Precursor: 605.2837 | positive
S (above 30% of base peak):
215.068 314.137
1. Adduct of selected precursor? [2M+Na]+
2. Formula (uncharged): C16H21NO4
3. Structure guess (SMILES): CCN(C(=O)Cc1ccc2c(c1)CCCO2)C(C)C(=O)O
4. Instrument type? Bruker timsTOF Pro 2
5. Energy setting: 20/40/60 eV combined
6. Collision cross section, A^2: 225.3
